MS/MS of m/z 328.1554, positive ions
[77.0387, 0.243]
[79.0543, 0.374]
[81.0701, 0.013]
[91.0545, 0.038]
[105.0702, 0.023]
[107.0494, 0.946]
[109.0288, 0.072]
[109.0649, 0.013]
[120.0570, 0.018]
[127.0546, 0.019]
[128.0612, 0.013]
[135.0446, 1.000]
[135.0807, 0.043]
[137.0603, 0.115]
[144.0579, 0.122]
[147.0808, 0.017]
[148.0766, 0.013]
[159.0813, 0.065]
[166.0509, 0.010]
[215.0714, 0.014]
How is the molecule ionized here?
[M+H]+
What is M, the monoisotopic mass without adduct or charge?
327.1471
Identify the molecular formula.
C19H21NO4
Looking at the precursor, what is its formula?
C19H22NO4+
Fragment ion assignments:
159.0813 C11H11O+; 144.0579 C10H8O+; 137.0603 C8H9O2+; 135.0446 C8H7O2+; 109.0288 C6H5O2+; 107.0494 C7H7O+; 79.0543 C6H7+; 77.0387 C6H5+
Peaks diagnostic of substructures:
91.0545 = benzyl/tropylium; 77.0387 = phenyl
Which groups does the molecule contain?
amide, alcohol, methoxy, benzene ring, pyrrolidine, furan
Structure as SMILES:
COc1cccc(C2CC(O)CN2C(=O)c2ccoc2C2CC2)c1
Instrument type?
Bruker timsTOF Pro 2
Which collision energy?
40 eV
Collision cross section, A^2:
177.6
